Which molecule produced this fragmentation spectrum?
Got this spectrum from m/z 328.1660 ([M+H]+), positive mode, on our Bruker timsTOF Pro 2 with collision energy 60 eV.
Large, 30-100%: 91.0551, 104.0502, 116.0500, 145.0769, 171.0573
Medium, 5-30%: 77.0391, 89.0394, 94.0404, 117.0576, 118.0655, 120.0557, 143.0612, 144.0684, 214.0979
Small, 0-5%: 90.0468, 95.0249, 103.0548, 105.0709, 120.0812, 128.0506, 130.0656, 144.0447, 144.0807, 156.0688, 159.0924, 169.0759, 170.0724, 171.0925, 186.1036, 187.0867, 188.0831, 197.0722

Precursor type [M+H]+; M(neutral) = 328.1660 - 1.0073 = 327.1587 Da.
Formula: C18H21N3O3, +1.3 ppm, RDBE 10 (one of 36 candidates at 10 ppm).
Taking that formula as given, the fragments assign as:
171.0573 C10H7N2O+, loss of C8H15NO2
145.0769 C9H9N2+, loss of C9H13NO3
116.0500 C8H6N+, loss of C10H16N2O3
104.0502 C7H6N+, loss of C11H16N2O3
91.0551 C7H7+, loss of C11H15N3O3
Match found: C18H21N3O3 / O=C(NC1CC(O)C12CCOCC2)c1cncn1-c1ccccc1
